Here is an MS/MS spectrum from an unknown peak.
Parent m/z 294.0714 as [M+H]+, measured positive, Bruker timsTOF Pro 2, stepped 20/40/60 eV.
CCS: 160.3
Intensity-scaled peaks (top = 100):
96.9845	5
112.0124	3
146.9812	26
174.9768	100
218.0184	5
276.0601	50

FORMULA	C12H14ClF2NO3
NAME	4-chloro-2,5-difluoro-N-[3-hydroxy-2-(hydroxymethyl)propyl]-N-methylbenzamide
SMILES	C(C(CO)CO)N(C)C(=O)c1cc(F)c(Cl)cc1F
